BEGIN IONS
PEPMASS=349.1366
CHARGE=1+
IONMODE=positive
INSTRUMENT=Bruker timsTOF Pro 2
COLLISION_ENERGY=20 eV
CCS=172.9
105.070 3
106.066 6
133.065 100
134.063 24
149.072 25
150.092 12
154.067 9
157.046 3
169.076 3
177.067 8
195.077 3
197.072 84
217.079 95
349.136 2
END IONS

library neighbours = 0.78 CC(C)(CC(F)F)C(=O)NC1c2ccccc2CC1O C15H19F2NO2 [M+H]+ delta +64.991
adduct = [M+H]+
neutral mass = 348.1285
formula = C18H18F2N2O3
fragments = 217.079 C9H11F2N2O2+; 197.072 C9H10FN2O2+; 169.076 C11H9N2+; 150.092 C9H12NO+; 133.065 C9H9O+
groups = alcohol, urea, benzene ring
smiles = O=C(NCc1cccc(OC(F)F)c1)NC1c2ccccc2CC1O
